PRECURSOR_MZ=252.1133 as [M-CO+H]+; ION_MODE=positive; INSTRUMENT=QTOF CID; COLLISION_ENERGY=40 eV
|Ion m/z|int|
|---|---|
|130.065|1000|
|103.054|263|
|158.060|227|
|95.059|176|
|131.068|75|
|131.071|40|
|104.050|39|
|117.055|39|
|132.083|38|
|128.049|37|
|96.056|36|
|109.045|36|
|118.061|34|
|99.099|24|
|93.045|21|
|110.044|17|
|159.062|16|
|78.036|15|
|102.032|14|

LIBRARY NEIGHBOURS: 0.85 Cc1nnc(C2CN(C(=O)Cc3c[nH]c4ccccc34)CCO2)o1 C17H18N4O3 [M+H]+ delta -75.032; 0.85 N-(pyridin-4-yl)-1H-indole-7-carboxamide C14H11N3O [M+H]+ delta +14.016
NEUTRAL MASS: 279.1008
FORMULA: C16H13N3O2
RDBE: 12
SMILES: Cc1nc(-c2ccco2)ccc1C(=O)Nc1cccnc1
